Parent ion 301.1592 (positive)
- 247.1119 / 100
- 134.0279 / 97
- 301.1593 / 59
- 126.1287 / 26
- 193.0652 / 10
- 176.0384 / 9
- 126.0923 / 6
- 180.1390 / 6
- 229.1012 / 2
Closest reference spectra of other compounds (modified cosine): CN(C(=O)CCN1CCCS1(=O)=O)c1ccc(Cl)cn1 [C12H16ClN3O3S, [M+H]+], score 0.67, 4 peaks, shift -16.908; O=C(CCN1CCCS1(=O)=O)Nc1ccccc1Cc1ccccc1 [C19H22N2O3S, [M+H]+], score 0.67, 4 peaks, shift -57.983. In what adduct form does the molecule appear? [M+H]+. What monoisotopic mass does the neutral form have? 300.1508. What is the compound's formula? C14H24N2O3S. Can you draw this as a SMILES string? O=C(CCN1CCCS1(=O)=O)N(C1CCC1)C1CCC1. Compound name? N,N-dicyclobutyl-3-(1,1-dioxo-1lambda6,2-thiazolidin-2-yl)propanamide. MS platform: Bruker timsTOF Pro 2. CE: 20/40/60 eV combined. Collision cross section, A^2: 167.0.
